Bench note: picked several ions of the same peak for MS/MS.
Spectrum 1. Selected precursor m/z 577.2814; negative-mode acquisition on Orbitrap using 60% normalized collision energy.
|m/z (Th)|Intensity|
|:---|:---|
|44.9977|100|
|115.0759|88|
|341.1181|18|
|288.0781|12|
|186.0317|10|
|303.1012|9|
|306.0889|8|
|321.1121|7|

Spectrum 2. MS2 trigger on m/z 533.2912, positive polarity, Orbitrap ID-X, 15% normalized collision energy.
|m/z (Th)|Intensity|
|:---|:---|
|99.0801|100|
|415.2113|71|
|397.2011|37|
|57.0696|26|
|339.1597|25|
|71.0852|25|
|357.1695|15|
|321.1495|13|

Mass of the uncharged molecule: 532.2832 from 577.2814 as [M+HCOO]-, 532.2839 from 533.2912 as [M+H]+.
Which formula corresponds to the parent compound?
C30H41FO7
What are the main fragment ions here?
from the [M+HCOO]- precursor, 115.0759 C6H11O2-; 44.9977 CHO2-
Based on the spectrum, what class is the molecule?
Lipids and lipid-like molecules > Steroids and steroid derivatives > Pregnane steroids
Structure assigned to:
Triamcinolone hexacetonide
Structure, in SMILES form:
CC(C)(C)CC(=O)OCC(=O)C12OC(C)(C)OC1CC1C3CCC4=CC(=O)C=CC4(C)C3(F)C(O)CC12C
